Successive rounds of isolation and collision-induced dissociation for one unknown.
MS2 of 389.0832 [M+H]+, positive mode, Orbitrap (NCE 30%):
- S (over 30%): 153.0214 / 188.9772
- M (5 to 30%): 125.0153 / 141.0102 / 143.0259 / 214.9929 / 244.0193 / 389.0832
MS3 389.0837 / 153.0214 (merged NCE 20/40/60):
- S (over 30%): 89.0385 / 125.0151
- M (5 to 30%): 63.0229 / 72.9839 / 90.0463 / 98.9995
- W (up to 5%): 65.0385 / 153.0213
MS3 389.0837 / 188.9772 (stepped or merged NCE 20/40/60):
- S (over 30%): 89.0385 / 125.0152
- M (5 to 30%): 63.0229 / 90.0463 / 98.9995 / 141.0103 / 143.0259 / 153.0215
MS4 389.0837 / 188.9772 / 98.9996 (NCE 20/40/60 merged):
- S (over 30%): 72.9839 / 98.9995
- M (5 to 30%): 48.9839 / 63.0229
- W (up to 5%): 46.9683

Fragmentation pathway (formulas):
C18H18ClN4O2S+, minus C11H12N4 gives C7H6ClO2S+
Q: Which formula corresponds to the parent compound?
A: C18H17ClN4O2S
Q: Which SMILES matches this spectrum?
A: O=S(=O)(c1cc(Cl)ccc1C)N1CC(n2cc(-c3ccccc3)nn2)C1
